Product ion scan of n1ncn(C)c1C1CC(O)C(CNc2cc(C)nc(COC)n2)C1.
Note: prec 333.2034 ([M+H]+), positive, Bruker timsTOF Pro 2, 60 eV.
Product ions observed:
strong (>30%): 162.1031 147.0793 146.0717 122.0721 93.0451 110.0719 84.0561 160.0877
Collision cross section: 178.4
